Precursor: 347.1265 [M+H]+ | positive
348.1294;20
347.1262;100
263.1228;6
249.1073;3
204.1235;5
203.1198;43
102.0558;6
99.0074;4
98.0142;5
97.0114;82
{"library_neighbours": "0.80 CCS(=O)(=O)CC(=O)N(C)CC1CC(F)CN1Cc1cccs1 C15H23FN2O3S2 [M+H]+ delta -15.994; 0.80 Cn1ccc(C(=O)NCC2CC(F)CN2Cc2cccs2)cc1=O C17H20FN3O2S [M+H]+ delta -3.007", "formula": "C15H23FN2O2S2", "fragments": "263.1228 C11H20FN2O2S+, 203.1198 C9H16FN2O2+, 102.0558 C4H8NO2+", "smiles": "N1(Cc2cccs2)CC(F)CC1CNC(=O)C(O)CCSC", "instrument": "Bruker timsTOF Pro 2", "collision_energy": "20 eV", "ccs": "178.4"}
